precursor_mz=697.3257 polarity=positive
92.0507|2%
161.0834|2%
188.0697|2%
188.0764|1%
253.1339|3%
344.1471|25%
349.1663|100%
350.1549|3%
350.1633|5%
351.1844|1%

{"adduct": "[2M+H]+", "formula": "C20H20N4O2", "rdbe": "13", "smiles": "CCOc1ccc2cc(C(=O)N(CCC#N)Cc3cccnc3)[nH]c2c1", "name": "N-(2-cyanoethyl)-6-ethoxy-N-[(pyridin-3-yl)methyl]-1H-indole-2-carboxamide", "instrument": "Bruker timsTOF Pro 2", "collision_energy": "40 eV", "ccs": "258.2"}
